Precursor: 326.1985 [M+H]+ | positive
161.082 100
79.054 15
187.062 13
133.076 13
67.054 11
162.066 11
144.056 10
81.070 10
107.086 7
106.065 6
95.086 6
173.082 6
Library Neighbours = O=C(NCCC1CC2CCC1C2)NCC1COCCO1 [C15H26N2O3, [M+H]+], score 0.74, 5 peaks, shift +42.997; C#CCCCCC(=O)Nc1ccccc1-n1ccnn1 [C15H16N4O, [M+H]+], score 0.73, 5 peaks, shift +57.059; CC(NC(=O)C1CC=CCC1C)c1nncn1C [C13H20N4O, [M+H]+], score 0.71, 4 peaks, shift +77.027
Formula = C18H23N5O
Precursor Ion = C18H24N5O+
Fragments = 187.062 C9H7N4O+, 161.082 C8H9N4+, 144.056 C8H6N3+, 133.076 C8H9N2+, 107.086 C8H11+, 81.070 C6H9+, 79.054 C6H7+, 67.054 C5H7+
Smiles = c1cn[nH]c1-c1cncc(NC(=O)CC2CNC3CCCCC23)c1
Instrument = Orbitrap ID-X
Collision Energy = NCE 60%
